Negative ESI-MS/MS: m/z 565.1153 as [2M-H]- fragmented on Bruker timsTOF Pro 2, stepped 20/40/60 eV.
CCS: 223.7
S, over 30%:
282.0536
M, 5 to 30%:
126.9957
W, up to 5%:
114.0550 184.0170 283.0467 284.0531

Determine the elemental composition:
C13H14ClNO4
Ion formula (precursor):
C26H27Cl2N2O8-
DBE:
7
What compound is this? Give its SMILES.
c1(Cl)ccccc1OCC(=O)N1CCC(C(=O)O)C1
